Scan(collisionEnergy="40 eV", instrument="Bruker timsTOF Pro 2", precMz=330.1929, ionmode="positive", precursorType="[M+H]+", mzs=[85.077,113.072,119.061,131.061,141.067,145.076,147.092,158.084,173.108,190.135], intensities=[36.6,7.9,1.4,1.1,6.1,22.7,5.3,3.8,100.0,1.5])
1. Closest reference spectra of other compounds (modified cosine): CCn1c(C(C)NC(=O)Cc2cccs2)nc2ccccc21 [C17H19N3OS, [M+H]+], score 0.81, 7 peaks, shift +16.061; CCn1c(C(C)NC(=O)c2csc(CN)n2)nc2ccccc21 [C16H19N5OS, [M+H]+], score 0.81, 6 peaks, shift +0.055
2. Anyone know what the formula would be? C17H23N5O2
3. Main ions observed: 173.108 C11H13N2+; 158.084 C10H10N2+; 147.092 C9H11N2+; 145.076 C9H9N2+; 141.067 C6H9N2O2+; 113.072 C5H9N2O+; 85.077 C4H9N2+
4. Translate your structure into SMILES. CCn1c(C(C)NC(=O)CN2CCNCC2=O)nc2ccccc21
